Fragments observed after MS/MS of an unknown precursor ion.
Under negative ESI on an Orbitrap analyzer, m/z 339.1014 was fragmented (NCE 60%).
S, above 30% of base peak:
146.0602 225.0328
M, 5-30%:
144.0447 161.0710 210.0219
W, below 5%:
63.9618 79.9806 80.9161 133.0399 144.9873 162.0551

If [M-H]- is correct, the neutral compound is 339.1014 + 1.0073 = 340.1087 Da.
Of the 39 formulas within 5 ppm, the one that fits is C15H20N2O5S (-1.8 ppm, RDBE 7).
Going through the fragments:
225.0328 C9H9N2O3S-, loss of C6H10O2
210.0219 C9H8NO3S-, loss of C6H11NO2
146.0602 C9H8NO-, loss of C6H11NO4S
144.0447 C9H6NO-, loss of C6H13NO4S
Spectrum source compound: CCCCC(NS(=O)(=O)c1ccc2c(c1)CCC(=O)N2)C(=O)O, C15H20N2O5S.
